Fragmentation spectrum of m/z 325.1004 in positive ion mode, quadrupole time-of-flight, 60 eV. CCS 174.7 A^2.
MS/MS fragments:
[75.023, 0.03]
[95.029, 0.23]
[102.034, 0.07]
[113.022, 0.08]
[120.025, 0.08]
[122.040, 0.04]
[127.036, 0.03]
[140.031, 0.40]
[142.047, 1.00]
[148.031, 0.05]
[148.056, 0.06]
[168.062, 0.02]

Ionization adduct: [M+H]+. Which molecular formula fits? C15H14F2N2O4. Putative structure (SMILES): O=C(O)C1CC1C(=O)NC1CCN(c2c(F)cccc2F)C1=O. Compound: 2-{[1-(2,6-difluorophenyl)-2-oxopyrrolidin-3-yl]carbamoyl}cyclopropane-1-carboxylic acid.
